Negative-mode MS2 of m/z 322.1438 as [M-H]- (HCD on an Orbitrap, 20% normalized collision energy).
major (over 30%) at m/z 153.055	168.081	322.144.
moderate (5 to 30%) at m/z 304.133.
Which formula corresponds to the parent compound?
C20H21NO3
Structure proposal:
O=C(O)C1CCCCC1C(=O)Nc1ccccc1-c1ccccc1
Proper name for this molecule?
2-[([1,1'-biphenyl]-2-ylamino)carbonyl]cyclohexanecarboxylic acid
